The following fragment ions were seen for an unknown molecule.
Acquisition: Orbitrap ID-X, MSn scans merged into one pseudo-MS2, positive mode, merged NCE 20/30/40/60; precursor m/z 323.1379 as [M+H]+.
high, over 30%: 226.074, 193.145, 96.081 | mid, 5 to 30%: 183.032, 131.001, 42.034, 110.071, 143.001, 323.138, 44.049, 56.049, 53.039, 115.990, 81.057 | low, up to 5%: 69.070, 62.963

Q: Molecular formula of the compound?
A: C14H19ClN6O
Q: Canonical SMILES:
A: Cc1nnc(CN2CCC(Oc3ncc(Cl)cn3)CC2)n1C
